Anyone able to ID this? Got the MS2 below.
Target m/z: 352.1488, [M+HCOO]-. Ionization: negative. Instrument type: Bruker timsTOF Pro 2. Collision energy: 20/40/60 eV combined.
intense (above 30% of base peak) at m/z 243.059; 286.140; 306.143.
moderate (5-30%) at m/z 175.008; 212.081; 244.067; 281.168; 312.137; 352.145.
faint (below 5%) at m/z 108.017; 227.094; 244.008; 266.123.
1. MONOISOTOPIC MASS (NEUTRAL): 307.1508
2. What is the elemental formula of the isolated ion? C14H21F3N3O4-
3. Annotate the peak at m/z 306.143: C13H19F3N3O2-
4. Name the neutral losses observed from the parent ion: CH2O2 (formic acid from the adduct) to 306.143
5. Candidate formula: C13H20F3N3O2
6. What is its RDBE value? 4
7. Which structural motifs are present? lactam, urea, trifluoromethyl
8. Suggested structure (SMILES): CN1CCC(NC(=O)NC2CCCC(C(F)(F)F)C2)C1=O
